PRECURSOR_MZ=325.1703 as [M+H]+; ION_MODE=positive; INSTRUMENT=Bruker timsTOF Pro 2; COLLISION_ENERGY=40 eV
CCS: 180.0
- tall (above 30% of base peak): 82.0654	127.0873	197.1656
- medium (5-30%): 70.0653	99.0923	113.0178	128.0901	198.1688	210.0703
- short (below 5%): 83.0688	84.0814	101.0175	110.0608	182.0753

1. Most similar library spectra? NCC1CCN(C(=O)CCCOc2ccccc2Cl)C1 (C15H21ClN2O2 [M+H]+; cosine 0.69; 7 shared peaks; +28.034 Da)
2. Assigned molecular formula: C15H24N4O2S
3. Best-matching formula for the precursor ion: C15H25N4O2S+
4. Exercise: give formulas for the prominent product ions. 197.1656 C11H21N2O+; 127.0873 C6H11N2O+; 82.0654 C5H8N+
5. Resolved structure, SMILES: CCC(C)(C)NC(=O)CN1CCCC1C(=O)Nc1nccs1
6. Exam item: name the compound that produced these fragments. 1-{[(2-methylbutan-2-yl)carbamoyl]methyl}-N-(1,3-thiazol-2-yl)pyrrolidine-2-carboxamide
